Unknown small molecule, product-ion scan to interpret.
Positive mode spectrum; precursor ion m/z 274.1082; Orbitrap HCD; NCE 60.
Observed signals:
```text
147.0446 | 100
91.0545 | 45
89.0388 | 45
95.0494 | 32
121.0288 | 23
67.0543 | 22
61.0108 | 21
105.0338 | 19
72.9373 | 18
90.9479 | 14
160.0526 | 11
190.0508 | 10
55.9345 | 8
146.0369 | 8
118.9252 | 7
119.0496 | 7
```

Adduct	[M+H]+
Formula	C15H15NO4
Groups	amide, alcohol, benzene ring
Smiles	O=C(NCC1(O)CCC1)c1cc(=O)c2ccccc2o1
